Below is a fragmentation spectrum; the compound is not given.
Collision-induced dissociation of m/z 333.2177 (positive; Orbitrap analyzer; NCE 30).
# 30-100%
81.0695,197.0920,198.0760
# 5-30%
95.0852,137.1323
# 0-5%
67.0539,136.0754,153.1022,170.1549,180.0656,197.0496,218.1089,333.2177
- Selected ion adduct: [M+H]+
- Give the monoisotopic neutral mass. 332.2100
- Composition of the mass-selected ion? C19H29N2O3+
- Main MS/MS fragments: 197.0920 C9H13N2O3+; 95.0852 C7H11+; 81.0695 C6H9+
- Determine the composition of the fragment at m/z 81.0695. C6H9+
- What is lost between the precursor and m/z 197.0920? C10H16
- Determine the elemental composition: C19H28N2O3
- Ring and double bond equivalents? 7
- What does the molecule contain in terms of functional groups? amide
- Which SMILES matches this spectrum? O=C(NC1CCC2CCCCC2C1)c1coc(C2CCOCC2)n1
